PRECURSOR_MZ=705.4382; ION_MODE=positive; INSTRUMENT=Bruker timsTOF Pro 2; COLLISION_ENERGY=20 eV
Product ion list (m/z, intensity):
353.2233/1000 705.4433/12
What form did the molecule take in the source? [2M+H]+
Molecular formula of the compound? C22H28N2O2
Fragment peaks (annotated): 353.2233 C22H29N2O2+
